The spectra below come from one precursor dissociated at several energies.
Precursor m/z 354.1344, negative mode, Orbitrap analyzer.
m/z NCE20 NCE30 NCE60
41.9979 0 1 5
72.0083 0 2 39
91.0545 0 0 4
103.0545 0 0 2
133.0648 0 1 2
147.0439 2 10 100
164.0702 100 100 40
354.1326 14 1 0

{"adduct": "[M-H]-", "fragments": "147.0439 C9H7O2-; 72.0083 C2H2NO2-", "formula": "C20H21NO5", "smiles": "O=C(Cc1ccc2c(c1)OCCCO2)NC(Cc1ccccc1)C(=O)O"}
